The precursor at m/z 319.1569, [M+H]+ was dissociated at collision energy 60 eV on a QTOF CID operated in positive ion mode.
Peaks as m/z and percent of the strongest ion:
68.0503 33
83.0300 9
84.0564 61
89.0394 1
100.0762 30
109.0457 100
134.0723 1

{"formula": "C16H19FN4O2", "fragments": "109.0457 C7H6F+; 100.0762 C5H10NO+; 84.0564 C3H6N3+; 68.0503 C4H6N+", "groups": "amide; methoxy; benzene ring; pyrrolidine; aryl fluoride", "smiles": "C(=O)(Cc1ccccc1F)N1CC(OC)CC1c1nncn1C"}
